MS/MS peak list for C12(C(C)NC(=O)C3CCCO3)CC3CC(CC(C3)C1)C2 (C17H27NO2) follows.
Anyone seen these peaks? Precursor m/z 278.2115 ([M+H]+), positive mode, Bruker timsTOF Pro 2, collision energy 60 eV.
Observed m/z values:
# mass  height  assignment
79.0543  100  C6H7+
93.0702  81  C7H9+
81.0701  68  C6H9+
77.0386  59
91.0544  57
107.0856  56  C8H11+
95.0855  37  C7H11+
121.1015  34  C9H13+
135.1172  24  C10H15+
71.0493  20  C4H7O+
67.0546  17  C5H7+
105.0701  17
163.1483  12  C12H19+
109.1008  4  C8H13+
65.0386  4  C5H5+
69.0701  4
